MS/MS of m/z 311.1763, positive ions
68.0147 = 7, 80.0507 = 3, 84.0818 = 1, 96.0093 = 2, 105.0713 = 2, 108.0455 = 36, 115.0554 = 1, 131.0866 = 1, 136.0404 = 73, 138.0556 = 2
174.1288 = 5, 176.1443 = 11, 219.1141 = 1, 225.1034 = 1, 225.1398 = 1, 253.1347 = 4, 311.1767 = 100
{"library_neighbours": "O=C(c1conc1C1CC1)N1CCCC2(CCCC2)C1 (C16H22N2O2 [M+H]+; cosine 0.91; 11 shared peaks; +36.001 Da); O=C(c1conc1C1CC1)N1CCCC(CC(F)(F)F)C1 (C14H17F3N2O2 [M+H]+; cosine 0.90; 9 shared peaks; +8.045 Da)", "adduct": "[M+H]+", "candidate_formulas": "C19H22N2O2 (+2.9 ppm), C13H24F2N2O4 (-4.5 ppm), C14H28FO4P (-6.1 ppm), C14H22F4N2O (+7.1 ppm); 25 CHNOPSFCl formulas within 10 ppm", "formula": "C19H22N2O2", "fragments": "176.1443 C12H18N+; 136.0404 C7H6NO2+; 108.0455 C6H6NO+", "smiles": "C1CC(c2ccccc2C)CCN1C(=O)c1conc1C1CC1", "instrument": "Bruker timsTOF Pro 2", "collision_energy": "20/40/60 eV combined", "ccs": "179.4"}
